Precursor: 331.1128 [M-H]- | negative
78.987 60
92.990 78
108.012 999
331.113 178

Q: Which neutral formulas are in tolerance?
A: C17H20N2O3S (+1.8 ppm), C15H22FO5P (+3.6 ppm), C13H24F3O2PS (+4.2 ppm), C19H18F2O3 (-7.0 ppm); 74 CHNOPSFCl formulas within 10 ppm
Q: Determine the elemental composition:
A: C17H20N2O3S
Q: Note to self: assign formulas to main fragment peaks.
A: 108.012 C2H6NO2S-; 92.990 CH3NO2S-; 78.987 CH3O2S-
Q: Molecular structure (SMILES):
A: CNS(=O)(=O)CC(=O)NCc1ccc(-c2cccc(C)c2)cc1
Q: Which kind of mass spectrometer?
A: Bruker timsTOF Pro 2
Q: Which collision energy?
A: 20 eV
Q: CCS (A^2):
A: 189.6
